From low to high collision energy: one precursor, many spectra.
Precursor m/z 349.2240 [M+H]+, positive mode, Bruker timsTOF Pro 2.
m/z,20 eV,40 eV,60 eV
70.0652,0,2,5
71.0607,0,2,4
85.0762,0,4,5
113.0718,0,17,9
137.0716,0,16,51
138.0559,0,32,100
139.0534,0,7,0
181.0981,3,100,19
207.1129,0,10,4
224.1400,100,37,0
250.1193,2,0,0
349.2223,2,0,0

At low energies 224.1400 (C11H18N3O2+) dominates the spectrum; 138.0559 (C7H8NO2+) does so at high energies.
1. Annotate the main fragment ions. 224.1400 C11H18N3O2+, 207.1129 C11H15N2O2+, 181.0981 C9H13N2O2+, 138.0559 C7H8NO2+, 137.0716 C7H9N2O+, 113.0718 C5H9N2O+
2. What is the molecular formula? C18H28N4O3
3. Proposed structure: CC(C)c1cc(C(=O)N2CCN(C(=O)NC3CCCCC3)CC2)no1
